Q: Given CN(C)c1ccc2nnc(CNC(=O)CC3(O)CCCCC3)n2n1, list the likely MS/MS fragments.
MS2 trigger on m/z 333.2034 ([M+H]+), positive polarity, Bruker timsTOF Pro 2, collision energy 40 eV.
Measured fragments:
strong (>30%): 176.0936 [C8H10N5+], 193.1202 [C8H13N6+]
medium (5-30%): 95.0859 [C7H11+], 164.0937 [C7H10N5+]
weak (<5%): 123.0807 [C8H11O+]
Collision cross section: 182.0
